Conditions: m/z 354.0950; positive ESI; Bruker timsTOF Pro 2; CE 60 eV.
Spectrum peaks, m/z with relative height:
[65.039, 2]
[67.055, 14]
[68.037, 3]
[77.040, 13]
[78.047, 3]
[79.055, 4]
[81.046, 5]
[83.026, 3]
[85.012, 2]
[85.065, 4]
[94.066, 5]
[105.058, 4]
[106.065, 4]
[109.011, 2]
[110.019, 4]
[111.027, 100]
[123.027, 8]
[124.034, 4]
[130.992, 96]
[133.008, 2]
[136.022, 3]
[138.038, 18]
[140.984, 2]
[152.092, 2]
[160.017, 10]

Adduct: [M+H]+
Formula: C15H19N3O3S2
Groups: sulfonamide, thiophene, pyrazole
Smiles: O=S(=O)(c1cnn(C2CCOCC2)c1)N1CCc2sccc2C1
